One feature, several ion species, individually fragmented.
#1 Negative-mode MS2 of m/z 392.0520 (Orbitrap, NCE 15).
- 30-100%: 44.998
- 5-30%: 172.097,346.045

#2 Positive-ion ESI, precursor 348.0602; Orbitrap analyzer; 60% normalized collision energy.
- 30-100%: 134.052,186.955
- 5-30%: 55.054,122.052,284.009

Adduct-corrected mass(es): 347.0538 from 392.0520 as [M+HCOO]-, 347.0529 from 348.0602 as [M+H]+.
{"formula": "C14H19BrFNO3", "fragments": "from the [M+HCOO]- precursor, 346.045 C14H18BrFNO3-, 172.097 C8H14NO3-", "smiles": "CC(O)(CN1CC(O)CC1CO)c1ccc(Br)cc1F"}
